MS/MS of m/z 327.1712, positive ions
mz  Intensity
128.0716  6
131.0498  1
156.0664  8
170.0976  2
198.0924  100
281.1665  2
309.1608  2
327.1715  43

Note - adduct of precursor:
[M+H]+
Candidate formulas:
C19H22N2O3 (+2.7 ppm), C13H24F2N2O5 (-4.3 ppm), C16H23F5O (-9.1 ppm); 40 CHNOPSFCl formulas within 10 ppm
Write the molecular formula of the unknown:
C19H22N2O3
Determine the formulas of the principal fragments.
198.0924 C13H12NO+, 156.0664 C7H10NO3+, 128.0716 C6H10NO2+
Any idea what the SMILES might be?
CC1(C(=O)O)CCN(C(=O)c2cccn2CCc2ccccc2)C1
Instrument:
Bruker timsTOF Pro 2
Energy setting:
20 eV
CCS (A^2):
174.2
